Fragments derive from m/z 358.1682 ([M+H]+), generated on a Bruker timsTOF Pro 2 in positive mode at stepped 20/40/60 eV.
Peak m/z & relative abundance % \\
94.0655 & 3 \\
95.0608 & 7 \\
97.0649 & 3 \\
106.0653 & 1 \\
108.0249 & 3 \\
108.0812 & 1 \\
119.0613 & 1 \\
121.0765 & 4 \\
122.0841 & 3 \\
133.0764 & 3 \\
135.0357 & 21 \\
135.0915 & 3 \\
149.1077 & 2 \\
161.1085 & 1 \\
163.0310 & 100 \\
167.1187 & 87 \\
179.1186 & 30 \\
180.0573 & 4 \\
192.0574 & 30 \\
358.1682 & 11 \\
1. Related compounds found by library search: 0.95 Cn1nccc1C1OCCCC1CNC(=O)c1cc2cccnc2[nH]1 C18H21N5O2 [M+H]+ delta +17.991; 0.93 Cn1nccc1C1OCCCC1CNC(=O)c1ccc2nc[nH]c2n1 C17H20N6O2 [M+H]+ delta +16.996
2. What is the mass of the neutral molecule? 357.1601
3. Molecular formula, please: C18H20FN5O2
4. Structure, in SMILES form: Cn1nccc1C1OCCCC1CNC(=O)c1cc(F)cc2[nH]cnc12
